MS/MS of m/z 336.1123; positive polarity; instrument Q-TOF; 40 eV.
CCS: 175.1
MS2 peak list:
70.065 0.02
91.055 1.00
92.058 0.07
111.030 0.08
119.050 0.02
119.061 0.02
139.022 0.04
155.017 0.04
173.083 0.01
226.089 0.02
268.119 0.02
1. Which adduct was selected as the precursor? [M+H]+
2. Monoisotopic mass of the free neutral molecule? 335.1052
3. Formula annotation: C14H17N5O3S
4. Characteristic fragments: 70.065 = pyrrolinium (proline/pyrrolidine immonium)
5. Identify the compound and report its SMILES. Cc1cccc(S(=O)(=O)Nc2[nH]nnc2C(=O)N2CCCC2)c1
